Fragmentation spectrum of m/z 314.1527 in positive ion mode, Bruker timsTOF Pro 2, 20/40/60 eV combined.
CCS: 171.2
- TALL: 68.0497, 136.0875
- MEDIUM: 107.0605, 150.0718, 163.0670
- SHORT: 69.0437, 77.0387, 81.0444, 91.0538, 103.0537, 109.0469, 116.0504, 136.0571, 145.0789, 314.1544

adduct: [M+H]+
formula: C15H16FN7
precursor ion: C15H17FN7+
diagnostic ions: 109.0469 = fluorobenzyl
name: 1-(2-fluoro-5-methylphenyl)-5-{[3-(1H-pyrazol-1-yl)azetidin-1-yl]methyl}-1H-1,2,3,4-tetrazole
smiles: Cc1ccc(F)c(-n2nnnc2CN2CC(n3cccn3)C2)c1
